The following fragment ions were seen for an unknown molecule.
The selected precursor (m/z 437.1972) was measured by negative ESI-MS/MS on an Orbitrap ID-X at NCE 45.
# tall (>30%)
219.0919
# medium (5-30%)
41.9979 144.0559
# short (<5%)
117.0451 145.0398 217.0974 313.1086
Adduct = [M-H]-
Formula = C27H26N4O2
Smiles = COCCn1cc(C(=O)NC(Cc2ccccc2)c2nc3ccccc3[nH]2)c2ccccc21
